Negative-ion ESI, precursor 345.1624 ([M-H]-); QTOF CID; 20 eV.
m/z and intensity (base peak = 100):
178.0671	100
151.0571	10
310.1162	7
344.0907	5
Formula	C19H23FN2O3
Fragments	178.0671 C10H9FNO-; 151.0571 C9H8FO-
Groups	urea; benzene ring; furan; aryl fluoride
Smiles	Cc1c(CNC(=O)NC2CCOC(C3CC3)C2)oc2ccc(F)cc12
Name	1-(2-cyclopropyloxan-4-yl)-3-[(5-fluoro-3-methyl-1-benzofuran-2-yl)methyl]urea
